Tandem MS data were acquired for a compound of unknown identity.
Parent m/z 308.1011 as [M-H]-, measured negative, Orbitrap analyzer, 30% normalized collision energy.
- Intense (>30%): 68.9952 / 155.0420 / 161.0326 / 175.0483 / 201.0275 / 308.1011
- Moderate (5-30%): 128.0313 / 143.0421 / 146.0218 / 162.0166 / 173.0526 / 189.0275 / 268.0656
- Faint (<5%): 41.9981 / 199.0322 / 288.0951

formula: C15H14F3N3O
smiles: O=C(CNc1ccc(C(F)(F)F)cn1)NCc1ccccc1
